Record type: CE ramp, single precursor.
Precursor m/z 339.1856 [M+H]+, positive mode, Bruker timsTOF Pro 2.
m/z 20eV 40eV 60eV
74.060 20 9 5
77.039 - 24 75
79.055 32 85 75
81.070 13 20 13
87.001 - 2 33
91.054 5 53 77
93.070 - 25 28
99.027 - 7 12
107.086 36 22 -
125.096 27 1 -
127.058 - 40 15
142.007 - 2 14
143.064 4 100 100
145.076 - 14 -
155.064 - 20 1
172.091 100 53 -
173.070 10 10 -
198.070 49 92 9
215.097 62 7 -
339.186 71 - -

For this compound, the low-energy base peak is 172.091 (C7H14N3S+) and the high-energy base peak is 143.064 (C6H11N2S+).
Peak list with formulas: 215.097 C8H15N4OS+; 198.070 C8H12N3OS+; 172.091 C7H14N3S+; 155.064 C7H11N2S+; 143.064 C6H11N2S+; 142.007 C4H4N3OS+; 125.096 C8H13O+; 107.086 C8H11+. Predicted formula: C16H26N4O2S. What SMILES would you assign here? CC(C)(C)c1nnc(CNC(=O)NC2CCOC(C3CC3)C2)s1.
